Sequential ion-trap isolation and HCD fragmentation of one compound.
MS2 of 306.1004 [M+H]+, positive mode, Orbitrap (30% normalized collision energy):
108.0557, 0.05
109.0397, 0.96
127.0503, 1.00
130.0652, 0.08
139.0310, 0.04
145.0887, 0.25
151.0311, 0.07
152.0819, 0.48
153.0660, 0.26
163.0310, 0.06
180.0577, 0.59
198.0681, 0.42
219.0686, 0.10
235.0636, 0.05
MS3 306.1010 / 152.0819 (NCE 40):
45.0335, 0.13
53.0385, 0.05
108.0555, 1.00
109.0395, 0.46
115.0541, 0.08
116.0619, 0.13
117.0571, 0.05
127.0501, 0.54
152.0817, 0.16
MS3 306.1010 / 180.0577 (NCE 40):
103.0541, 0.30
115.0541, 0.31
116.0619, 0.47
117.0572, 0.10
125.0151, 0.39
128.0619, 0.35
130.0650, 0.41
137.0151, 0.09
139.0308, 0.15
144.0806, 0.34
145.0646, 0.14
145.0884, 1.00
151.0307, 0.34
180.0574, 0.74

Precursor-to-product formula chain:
C15H17ClN3O2+, minus C8H7ClO gives C7H10N3O+
C15H17ClN3O2+, minus C5H6N2O2 gives C10H11ClN+
{"formula": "C15H16ClN3O2", "smiles": "Cc1cc(C(=O)N2CCOC(c3ccc(Cl)cc3)C2)n[nH]1"}
